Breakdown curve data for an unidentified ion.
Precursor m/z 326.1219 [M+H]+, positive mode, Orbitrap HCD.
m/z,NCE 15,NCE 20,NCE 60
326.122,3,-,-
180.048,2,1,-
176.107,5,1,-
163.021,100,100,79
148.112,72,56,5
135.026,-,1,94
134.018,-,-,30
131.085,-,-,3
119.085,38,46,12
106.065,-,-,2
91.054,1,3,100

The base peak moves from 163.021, C9H7OS+, at the lowest energy to 91.054, C7H7+, at the highest.
Which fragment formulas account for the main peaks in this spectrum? 163.021 C9H7OS+, 148.112 C10H14N+, 135.026 C8H7S+, 134.018 C8H6S+, 119.085 C9H11+, 91.054 C7H7+
Identify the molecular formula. C19H19NO2S
Annotation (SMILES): CCC(C(=O)NCc1cc(-c2ccoc2)cs1)c1ccccc1
